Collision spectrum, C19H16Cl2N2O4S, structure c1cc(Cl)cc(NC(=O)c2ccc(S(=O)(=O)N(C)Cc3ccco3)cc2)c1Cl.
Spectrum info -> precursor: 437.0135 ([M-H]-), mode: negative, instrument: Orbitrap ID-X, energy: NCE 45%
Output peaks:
437.015/6 = C19H15Cl2N2O4S-
292.018/4
262.991/100
231.009/2
187.967/3 = C7H4Cl2NO-
185.951/9 = C7H2Cl2NO-
174.023/3 = C6H8NO3S-
170.028/9 = C7H8NO2S-
141.001/3 = C6H5O2S-
139.994/3
135.008/3
